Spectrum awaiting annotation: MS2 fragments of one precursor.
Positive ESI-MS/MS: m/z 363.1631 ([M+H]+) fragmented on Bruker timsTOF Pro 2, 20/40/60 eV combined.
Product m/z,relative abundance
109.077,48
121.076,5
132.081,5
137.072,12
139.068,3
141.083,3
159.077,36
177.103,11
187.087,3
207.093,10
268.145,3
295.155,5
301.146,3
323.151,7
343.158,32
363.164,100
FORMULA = C18H20F2N4O2
GROUPS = amide; lactam; benzene ring; pyrazole
SMILES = Cc1nn(C(F)F)c(C)c1CC(=O)Nc1ccc2c(c1)CCCC(=O)N2
